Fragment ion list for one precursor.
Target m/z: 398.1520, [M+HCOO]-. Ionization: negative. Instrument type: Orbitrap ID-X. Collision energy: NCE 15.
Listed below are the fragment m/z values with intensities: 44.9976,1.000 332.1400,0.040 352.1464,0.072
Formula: C17H21F2N3O3
Smiles: O=C(NC1CC1)C1CCCN(C(=O)c2cccc(OCC(F)F)n2)C1
